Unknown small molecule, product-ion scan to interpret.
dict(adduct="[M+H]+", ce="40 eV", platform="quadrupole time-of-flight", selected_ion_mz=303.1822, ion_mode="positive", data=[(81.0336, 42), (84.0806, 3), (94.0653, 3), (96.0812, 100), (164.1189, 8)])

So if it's [M+H]+, the molecule itself is 303.1822 - 1.0073 = 302.1749 Da.
Elemental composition C16H22N4O2 (+2.1 ppm, RDBE 8), picked from 16 formulas within 10 ppm.
Taking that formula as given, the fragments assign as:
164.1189 C9H14N3+, loss of C7H9NO2
96.0812 C6H10N+, loss of C10H13N3O2
84.0806 C5H10N+, loss of C11H13N3O2
81.0336 C5H5O+, loss of C11H18N4O
Here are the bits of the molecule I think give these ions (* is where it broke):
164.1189 *CN1CCCC1Cn1cccn1
96.0812 *CC1CCCN1C*
81.0336 *Cc1ccco1
Spectrum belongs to N-[(furan-2-yl)methyl]-N-methyl-2-{2-[(1H-pyrazol-1-yl)methyl]pyrrolidin-1-yl}acetamide (C16H22N4O2); structure given as CN(Cc1ccco1)C(=O)CN1CCCC1Cn1cccn1.
